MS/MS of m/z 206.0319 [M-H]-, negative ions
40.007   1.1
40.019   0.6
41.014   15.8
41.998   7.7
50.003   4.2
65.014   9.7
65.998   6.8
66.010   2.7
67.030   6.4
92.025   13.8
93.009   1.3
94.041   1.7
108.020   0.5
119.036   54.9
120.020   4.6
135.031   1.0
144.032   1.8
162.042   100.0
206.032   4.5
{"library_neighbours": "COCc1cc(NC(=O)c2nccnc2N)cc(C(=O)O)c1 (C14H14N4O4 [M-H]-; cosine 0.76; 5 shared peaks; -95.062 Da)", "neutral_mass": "207.0392", "formula": "C7H5N5O3", "precursor_ion": "C7H4N5O3-", "fragments": "162.042 C6H4N5O-; 119.036 C5H3N4-; 41.998 CNO-", "neutral_losses": "CO2 (carbon dioxide) to 162.042", "rdbe": "8", "np_class": "Alkaloids / Pseudoalkaloids / pteridine alkaloids", "groups": "carboxylic acid, pyrimidine", "smiles": "[nH]1c(N)nc(=O)c2nc(C(=O)O)cnc12", "name": "pterin-6-carboxylic acid", "reported_from": "Capsicum annuum", "instrument": "Orbitrap ID-X, MSn scans merged into one pseudo-MS2", "collision_energy": "stepped or merged NCE 15/20/40/60"}
